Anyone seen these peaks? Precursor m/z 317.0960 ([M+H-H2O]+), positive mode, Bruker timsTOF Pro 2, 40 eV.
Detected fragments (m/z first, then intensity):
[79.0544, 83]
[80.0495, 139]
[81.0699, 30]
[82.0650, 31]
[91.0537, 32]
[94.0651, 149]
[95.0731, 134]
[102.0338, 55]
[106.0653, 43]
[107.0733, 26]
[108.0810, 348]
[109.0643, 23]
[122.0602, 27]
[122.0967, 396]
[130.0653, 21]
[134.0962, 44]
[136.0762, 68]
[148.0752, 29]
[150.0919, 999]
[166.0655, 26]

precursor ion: C16H17N2O3S+
fragments: 150.0919 C9H12NO+; 122.0967 C8H12N+; 108.0810 C7H10N+; 94.0651 C6H8N+; 80.0495 C5H6N+
formula: C16H18N2O4S
groups: carboxylic acid; nitrile; sulfonamide; benzene ring; piperidine
smiles: O=C(O)C1(C2CCN(S(=O)(=O)c3ccccc3C#N)CC2)CC1
